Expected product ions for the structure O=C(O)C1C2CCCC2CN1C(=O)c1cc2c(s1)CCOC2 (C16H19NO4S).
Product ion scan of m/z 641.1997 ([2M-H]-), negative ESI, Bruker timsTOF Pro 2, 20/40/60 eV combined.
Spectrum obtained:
136.076 57 C8H10NO-
139.021 275 C7H7OS-
246.096 78 C14H16NOS-
276.106 251 C15H18NO2S-
320.097 999 C16H18NO4S-
CCS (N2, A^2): 240.6
